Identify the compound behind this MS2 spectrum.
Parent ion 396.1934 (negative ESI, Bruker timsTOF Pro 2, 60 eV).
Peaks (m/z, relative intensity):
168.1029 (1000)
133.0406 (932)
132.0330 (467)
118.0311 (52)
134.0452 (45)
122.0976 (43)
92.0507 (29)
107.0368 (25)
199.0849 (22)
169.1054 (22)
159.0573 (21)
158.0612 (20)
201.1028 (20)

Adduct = [M-H]-
Formula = C22H27N3O4
Name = 1-[1-(1,3-benzoxazol-2-yl)piperidine-4-carbonyl]-octahydro-1H-indole-2-carboxylic acid
Smiles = C1CCC2CC(C(=O)O)N(C(=O)C3CCN(c4nc5ccccc5o4)CC3)C2C1
